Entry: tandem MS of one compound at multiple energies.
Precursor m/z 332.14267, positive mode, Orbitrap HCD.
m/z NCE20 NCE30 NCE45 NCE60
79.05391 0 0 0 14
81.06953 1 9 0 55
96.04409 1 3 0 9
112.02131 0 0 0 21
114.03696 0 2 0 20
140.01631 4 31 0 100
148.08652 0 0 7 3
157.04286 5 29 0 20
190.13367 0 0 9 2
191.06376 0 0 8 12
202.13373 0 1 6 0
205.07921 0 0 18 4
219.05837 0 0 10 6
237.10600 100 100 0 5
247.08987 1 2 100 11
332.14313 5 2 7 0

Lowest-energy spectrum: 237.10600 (C12H17N2OS+) on top. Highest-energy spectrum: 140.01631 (C6H6NOS+) on top.
1. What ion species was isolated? [M+H]+
2. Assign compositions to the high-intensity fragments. 237.10600 C12H17N2OS+; 205.07921 C11H13N2S+; 191.06376 C10H11N2S+; 157.04286 C6H9N2OS+; 140.01631 C6H6NOS+; 114.03696 C5H8NS+; 112.02131 C5H6NS+; 81.06953 C6H9+
3. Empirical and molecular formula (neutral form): C17H21N3O2S
4. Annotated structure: Cc1nc(C)c(C(=O)NC2CCC(Oc3ccccn3)CC2)s1
